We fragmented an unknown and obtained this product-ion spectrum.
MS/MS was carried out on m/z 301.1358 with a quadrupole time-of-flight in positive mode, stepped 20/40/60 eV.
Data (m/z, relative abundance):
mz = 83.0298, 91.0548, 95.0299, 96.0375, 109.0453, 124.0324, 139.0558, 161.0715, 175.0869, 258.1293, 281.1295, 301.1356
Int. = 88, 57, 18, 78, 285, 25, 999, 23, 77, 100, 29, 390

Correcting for [M+H]+, the parent compound comes out at 301.1358 - 1.0073 = 300.1285 Da.
How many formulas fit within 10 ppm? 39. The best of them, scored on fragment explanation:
C14H18F2N2O3 -0.1 ppm, 93%
C17H17FN2O2 +3.7 ppm, 100%
C14H21FN2O2S -7.5 ppm, 93%
C10H14F2N8O +8.9 ppm, 93%
Selected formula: C17H17FN2O2 (error +3.7 ppm, RDBE 10).
Fragment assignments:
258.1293 C16H17FNO+, loss of isocyanic acid (CHNO)
175.0869 C10H11N2O+, loss of C7H7FO
139.0558 C8H8FO+, loss of C9H10N2O
109.0453 C7H6F+, loss of C10H12N2O2; fluorobenzyl
96.0375 C6H5F+, loss of C11H13N2O2
83.0298 C5H4F+, loss of C12H14N2O2
For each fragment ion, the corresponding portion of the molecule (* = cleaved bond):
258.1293 *CCc1ccc(NCc2cc(OC)ccc2F)cc1*
175.0869 *CNc1ccc2c(c1)C(=O)NCC2
139.0558 *Cc1cc(OC)ccc1F
109.0453 *Cc1cc(*)ccc1F
Hence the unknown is c1c(NCc2cc(OC)ccc2F)ccc2c1C(=O)NCC2, corresponding to C17H17FN2O2.
